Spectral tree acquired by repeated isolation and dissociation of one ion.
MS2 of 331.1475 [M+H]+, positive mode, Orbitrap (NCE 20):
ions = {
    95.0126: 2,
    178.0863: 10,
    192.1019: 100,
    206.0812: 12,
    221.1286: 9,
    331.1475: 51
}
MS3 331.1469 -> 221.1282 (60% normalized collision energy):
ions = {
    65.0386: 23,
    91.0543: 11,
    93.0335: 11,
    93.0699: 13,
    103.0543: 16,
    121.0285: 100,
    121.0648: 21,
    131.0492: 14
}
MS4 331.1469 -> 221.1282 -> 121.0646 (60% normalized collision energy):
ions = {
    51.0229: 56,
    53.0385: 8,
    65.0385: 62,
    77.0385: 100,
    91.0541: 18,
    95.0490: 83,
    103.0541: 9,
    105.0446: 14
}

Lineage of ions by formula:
C18H23N2O2S+ -(C6H6S)-> C12H17N2O2+ -(C4H8N2O)-> C8H9O+
{"formula": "C18H22N2O2S", "smiles": "CCOc1ccccc1C(=O)NCCN1CCc2sccc2C1"}
